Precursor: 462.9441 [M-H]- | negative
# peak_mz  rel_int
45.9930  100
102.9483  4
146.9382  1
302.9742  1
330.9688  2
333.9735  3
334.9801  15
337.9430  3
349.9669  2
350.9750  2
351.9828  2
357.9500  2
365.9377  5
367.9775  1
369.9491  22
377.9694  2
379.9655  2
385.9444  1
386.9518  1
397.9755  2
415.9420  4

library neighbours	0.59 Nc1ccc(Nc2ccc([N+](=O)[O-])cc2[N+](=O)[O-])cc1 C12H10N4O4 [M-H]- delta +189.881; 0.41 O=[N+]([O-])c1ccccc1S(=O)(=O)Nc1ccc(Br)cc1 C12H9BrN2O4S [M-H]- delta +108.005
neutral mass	463.9514
formula	C13H4Cl2F6N4O4
class	Benzene and substituted derivatives / Trifluoromethylbenzenes
name	Fluazinam
smiles	O=[N+]([O-])c1cc(C(F)(F)F)c(Cl)c([N+](=O)[O-])c1Nc1ncc(C(F)(F)F)cc1Cl
instrument	Orbitrap ID-X
collision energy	NCE 60
